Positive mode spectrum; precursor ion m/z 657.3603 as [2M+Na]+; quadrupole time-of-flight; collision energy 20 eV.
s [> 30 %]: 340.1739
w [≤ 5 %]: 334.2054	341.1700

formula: C16H23N5O2
fragments: 340.1739 C16H23N5NaO2+
